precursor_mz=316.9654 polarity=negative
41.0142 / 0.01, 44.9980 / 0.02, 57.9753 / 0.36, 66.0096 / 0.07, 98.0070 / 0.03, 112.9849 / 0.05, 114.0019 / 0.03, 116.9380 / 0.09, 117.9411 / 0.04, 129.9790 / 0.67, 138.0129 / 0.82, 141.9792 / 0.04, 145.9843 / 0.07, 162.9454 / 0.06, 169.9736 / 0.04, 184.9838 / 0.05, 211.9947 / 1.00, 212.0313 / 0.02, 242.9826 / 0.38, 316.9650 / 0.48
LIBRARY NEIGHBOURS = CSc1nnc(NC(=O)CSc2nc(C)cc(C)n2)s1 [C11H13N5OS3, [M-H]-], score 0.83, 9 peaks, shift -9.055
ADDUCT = [M-H]-
FORMULA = C9H10N4OS4
FRAGMENTS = 242.9826 C7H7N4S3-; 129.9790 C4H4NS2-; 57.9753 CNS-
SMILES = CSc1nnc(NC(=O)CSc2nc(C)cs2)s1
INSTRUMENT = Orbitrap ID-X
COLLISION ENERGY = NCE 20/30/60 merged
